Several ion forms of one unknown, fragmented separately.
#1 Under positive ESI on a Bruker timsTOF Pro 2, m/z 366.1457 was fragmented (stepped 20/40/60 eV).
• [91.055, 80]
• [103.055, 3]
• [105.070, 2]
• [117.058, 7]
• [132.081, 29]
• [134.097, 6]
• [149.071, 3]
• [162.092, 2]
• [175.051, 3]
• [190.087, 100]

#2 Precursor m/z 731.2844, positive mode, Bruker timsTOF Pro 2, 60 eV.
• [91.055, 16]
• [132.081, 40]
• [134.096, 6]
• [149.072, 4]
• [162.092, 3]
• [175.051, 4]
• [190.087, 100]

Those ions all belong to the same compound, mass 365.1384 from 366.1457 as [M+H]+; 365.1386 from 731.2844 as [2M+H]+.
Formula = C20H19N3O4
Fragments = from the [M+H]+ precursor, 190.087 C11H12NO2+, 134.097 C9H12N+, 132.081 C9H10N+, 117.058 C8H7N+, 91.055 C7H7+
Smiles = COc1ccccc1-c1noc(C2OCC(=O)N(C)C2c2ccccc2)n1
Name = 6-[3-(2-methoxyphenyl)-1,2,4-oxadiazol-5-yl]-4-methyl-5-phenylmorpholin-3-one
